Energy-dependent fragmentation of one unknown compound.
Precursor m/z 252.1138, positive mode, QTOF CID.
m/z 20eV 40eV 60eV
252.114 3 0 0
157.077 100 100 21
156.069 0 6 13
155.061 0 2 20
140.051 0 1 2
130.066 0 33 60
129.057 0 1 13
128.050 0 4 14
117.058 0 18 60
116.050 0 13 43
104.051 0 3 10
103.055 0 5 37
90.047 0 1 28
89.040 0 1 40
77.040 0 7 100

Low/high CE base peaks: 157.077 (C10H9N2+) / 77.040 (C6H5+).
Adduct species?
[M+H]+
Base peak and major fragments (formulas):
157.077 C10H9N2+; 156.069 C10H8N2+; 155.061 C10H7N2+; 128.050 C9H6N+; 77.040 C6H5+
Molecular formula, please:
C15H13N3O
What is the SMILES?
O=c1ccccn1Cc1ccn(-c2ccccc2)n1
